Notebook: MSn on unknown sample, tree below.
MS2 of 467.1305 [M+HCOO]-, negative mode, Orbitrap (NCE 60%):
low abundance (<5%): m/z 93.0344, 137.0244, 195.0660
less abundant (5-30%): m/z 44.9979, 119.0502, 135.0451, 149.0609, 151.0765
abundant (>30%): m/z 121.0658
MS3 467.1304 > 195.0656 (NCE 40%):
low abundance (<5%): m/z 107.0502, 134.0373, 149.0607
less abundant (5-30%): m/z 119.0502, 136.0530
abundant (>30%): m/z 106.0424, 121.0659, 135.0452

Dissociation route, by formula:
C20H23N2O11- -(C10H12N2O7)-> C10H11O4-
{"formula": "C19H22N2O9", "smiles": "COc1cc(C)c(C(=O)OC2C(O)C(CO)OC2n2ccc(=O)[nH]c2=O)c(OC)c1", "name": "kipukasin E"}
